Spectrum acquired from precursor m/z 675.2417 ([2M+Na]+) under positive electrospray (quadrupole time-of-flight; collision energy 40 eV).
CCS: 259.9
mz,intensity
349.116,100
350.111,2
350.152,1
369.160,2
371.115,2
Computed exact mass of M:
326.1267
Chemical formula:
C18H18N2O4
Molecular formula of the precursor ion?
C36H36N4NaO8+
Main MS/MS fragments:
349.116 C18H18N2NaO4+
